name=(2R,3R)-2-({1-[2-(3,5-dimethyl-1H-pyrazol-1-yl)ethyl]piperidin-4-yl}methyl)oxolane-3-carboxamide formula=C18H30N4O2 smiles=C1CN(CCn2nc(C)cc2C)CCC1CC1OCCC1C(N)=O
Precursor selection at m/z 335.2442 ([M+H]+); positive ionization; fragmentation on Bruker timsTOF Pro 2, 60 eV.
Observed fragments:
# Mass	norm. int.
77.0393	61.8
79.0549	47.5
81.0703	21.8
84.0817	31.4
91.0551	96.1
93.0707	58.4
96.0813	25.2
105.0707	41.6
108.0817	44.5
110.0971	100.0
136.1128	39.5
239.1761	52.8
